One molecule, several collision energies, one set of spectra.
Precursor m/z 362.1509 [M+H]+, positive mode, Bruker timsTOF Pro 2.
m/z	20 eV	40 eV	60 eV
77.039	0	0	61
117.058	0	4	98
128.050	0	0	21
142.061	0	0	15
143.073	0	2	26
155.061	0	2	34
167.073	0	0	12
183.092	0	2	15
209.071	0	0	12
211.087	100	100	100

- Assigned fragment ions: 211.087 C13H11N2O+, 209.071 C13H9N2O+, 183.092 C12H11N2+, 167.073 C12H9N+, 155.061 C10H7N2+, 117.058 C8H7N+, 77.039 C6H5+
- Chemical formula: C21H19N3O3
- Connectivity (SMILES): CC(=O)Nc1ccc(OC(=O)c2nn(-c3ccccc3)c3c2CCC3)cc1
